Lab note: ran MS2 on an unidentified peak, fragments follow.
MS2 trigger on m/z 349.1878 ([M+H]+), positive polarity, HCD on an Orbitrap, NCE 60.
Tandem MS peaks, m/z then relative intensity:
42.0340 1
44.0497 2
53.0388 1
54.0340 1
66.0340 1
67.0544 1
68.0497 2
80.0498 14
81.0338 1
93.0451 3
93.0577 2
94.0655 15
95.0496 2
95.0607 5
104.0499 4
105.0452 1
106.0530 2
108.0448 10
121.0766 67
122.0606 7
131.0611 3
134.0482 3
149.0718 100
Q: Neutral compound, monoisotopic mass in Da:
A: 348.1798
Q: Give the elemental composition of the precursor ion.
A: C17H25N4O4+
Q: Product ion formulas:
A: 149.0718 C8H9N2O+, 121.0766 C7H9N2+, 108.0448 C6H6NO+, 94.0655 C6H8N+, 80.0498 C5H6N+
Q: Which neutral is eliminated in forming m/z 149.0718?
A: C9H16N2O3
Q: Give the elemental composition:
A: C17H24N4O4
Q: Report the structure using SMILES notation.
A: CN(CC(=O)N1CCCC(C(=O)O)C1)C(=O)C1CC1c1cnn(C)c1
